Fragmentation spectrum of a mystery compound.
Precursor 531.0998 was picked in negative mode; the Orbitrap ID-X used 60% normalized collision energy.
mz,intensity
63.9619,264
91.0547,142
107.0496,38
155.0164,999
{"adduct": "[M+HCOO]-", "formula": "C24H23ClN2O5S", "smiles": "Cc1ccc(S(=O)(=O)N(CC(=O)Nc2ccc3c(c2)OCCO3)Cc2ccc(Cl)cc2)cc1"}
